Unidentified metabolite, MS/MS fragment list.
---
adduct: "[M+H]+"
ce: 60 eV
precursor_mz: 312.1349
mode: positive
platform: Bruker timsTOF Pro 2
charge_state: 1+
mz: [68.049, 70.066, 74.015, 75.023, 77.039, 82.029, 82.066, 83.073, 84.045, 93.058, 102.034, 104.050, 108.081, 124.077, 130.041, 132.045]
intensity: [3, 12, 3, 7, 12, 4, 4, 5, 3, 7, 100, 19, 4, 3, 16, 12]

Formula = C17H17N3O3
Smiles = Cc1cc(C2CCCN2C(=O)COc2cccc(C#N)c2)on1
